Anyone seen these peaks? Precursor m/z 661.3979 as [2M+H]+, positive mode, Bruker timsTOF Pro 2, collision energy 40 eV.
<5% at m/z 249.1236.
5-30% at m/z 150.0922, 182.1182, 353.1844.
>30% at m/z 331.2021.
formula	C19H26N2O3
fragments	331.2021 C19H27N2O3+, 182.1182 C10H16NO2+, 150.0922 C9H12NO+
rdbe	8
groups	amide; lactam; benzene ring
smiles	CCOc1ccc(N2CC(C(=O)NC3CCCCC3)CC2=O)cc1
name	N-cyclohexyl-1-(4-ethoxyphenyl)-5-oxopyrrolidine-3-carboxamide
